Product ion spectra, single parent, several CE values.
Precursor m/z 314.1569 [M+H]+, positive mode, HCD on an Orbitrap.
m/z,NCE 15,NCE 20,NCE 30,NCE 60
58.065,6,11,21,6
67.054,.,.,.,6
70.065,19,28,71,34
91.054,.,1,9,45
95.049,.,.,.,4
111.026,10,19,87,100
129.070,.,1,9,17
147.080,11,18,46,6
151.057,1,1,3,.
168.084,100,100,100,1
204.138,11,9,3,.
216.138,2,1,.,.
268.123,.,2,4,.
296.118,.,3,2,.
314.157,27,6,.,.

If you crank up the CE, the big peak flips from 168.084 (C9H14NS+) to 111.026 (C6H7S+).
Question: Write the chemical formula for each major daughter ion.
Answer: 204.138 C13H18NO+; 168.084 C9H14NS+; 147.080 C10H11O+; 129.070 C10H9+; 111.026 C6H7S+; 91.054 C7H7+; 70.065 C4H8N+; 58.065 C3H8N+
Question: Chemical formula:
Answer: C19H23NOS
Question: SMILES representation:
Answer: O=C(CCCc1ccccc1)N(CCc1cccs1)C1CC1
